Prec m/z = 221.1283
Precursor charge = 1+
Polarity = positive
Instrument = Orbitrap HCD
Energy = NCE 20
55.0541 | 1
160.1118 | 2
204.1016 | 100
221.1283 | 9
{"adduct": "[M+H]+", "neutral_mass": "220.1212", "candidate_formulas": "C12H16N2O2 (-0.7 ppm), C7H17ClN6 (+3.2 ppm)", "formula": "C12H16N2O2", "smiles": "NC1CCN(c2ccc(C(=O)O)cc2)CC1", "name": "4-(4-aminopiperidin-1-yl)benzoic acid"}
